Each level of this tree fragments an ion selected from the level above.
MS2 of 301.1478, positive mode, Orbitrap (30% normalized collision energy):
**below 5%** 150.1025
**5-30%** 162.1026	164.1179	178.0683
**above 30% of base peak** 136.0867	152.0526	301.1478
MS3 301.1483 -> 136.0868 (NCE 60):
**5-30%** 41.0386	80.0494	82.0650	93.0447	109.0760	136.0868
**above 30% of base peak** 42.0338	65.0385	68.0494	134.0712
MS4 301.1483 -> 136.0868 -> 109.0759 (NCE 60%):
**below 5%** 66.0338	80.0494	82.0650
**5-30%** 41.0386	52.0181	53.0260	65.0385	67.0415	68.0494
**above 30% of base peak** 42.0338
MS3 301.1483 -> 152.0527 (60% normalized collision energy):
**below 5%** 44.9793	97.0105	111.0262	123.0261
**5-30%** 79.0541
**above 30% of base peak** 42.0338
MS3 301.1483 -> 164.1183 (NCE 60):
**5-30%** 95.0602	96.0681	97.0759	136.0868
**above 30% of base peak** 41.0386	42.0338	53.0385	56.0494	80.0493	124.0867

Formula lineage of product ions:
C16H21N4S+ -(C9H11NS)-> C7H10N3+ -(CHN)-> C6H9N2+
C16H21N4S+ -(C8H11N3)-> C8H10NS+
C16H21N4S+ -(C7H7NS)-> C9H14N3+
Q: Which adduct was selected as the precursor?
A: [M+H]+
Q: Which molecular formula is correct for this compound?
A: C16H20N4S
Q: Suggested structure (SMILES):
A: Cc1ncnc(N2CC(N3CCc4sccc4C3)C2)c1C
